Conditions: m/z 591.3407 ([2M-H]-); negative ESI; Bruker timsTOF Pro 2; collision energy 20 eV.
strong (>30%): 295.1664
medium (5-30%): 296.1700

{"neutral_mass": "296.1736", "formula": "C15H24N2O4", "fragments": "295.1664 C15H23N2O4-"}
